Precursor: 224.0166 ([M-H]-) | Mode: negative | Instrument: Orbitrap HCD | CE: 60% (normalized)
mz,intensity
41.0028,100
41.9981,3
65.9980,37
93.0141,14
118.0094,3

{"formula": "C10H5F2NO3", "smiles": "O=C(O)c1cc(-c2c(F)cccc2F)no1"}
